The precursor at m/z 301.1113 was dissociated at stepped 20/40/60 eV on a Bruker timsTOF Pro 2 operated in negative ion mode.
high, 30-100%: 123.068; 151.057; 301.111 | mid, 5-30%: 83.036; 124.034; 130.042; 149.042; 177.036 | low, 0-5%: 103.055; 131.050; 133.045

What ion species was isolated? [M-H]-
MolecularFormula: C15H15FN4O2
2D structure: O=C(Nc1nncn1C1CC1)C1CCOc2c(F)cccc21
